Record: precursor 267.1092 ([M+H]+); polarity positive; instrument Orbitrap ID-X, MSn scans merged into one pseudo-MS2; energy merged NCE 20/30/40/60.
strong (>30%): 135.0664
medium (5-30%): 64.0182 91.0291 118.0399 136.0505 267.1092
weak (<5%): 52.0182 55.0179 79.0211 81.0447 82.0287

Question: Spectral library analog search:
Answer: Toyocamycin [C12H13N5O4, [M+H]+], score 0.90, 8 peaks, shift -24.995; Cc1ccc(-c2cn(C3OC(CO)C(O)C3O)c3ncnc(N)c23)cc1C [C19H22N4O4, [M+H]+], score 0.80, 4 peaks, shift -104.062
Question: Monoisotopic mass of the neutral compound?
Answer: 266.1015
Question: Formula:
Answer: C11H14N4O4
Question: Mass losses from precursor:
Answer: C5H8O4 (an anhydropentose) to 135.0664
Question: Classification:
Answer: Imidazole4,5-cpyridine ribonucleosides and ribonucleotides
Question: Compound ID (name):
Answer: (2R,3S,4R,5R)-2-(hydroxymethyl)-5-(4-imino-5H-imidazo[4,5-c]pyridin-1-yl)oxolane-3,4-diol
Question: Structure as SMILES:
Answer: Nc1nccc2c1ncn2C1OC(CO)C(O)C1O
